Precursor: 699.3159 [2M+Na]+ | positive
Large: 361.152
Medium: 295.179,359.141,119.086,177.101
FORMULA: C20H22N2O3
FRAGMENTS: 361.152 C20H22N2NaO3+, 177.101 C10H13N2O+, 119.086 C9H11+
SMILES: Cc1cccc2c1CCN(C(=O)NCc1ccc3c(c1)OCCO3)C2
INSTRUMENT: Bruker timsTOF Pro 2
COLLISION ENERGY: 60 eV
CCS: 250.4
